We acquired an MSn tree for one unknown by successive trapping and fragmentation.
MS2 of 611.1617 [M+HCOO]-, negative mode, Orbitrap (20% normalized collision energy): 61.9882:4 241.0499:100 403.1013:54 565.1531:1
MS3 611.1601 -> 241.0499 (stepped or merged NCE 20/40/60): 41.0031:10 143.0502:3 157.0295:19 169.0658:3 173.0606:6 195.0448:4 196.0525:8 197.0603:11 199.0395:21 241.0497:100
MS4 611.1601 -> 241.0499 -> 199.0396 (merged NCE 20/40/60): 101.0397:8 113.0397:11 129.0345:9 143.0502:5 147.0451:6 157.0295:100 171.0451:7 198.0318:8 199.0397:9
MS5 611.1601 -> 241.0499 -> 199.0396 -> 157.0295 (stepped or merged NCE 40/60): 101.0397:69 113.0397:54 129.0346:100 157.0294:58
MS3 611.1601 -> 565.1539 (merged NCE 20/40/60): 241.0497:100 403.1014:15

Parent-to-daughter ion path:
C27H31O16- -(C13H22O12)-> C14H9O4- -(C2H2O)-> C12H7O3- -(C2H2O)-> C10H5O2-
C27H31O16- -(CH2O2)-> C26H29O14-
Q: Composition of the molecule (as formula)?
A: C26H30O14
Q: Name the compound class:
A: Phenylpropanoids and polyketides > 2-arylbenzofuran flavonoids
Q: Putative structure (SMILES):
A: OCC1OC(Oc2cc(O)cc(-c3cc4ccc(OC5OC(CO)C(O)C(O)C5O)cc4o3)c2)C(O)C(O)C1O
Q: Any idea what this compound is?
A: Mulberroside F
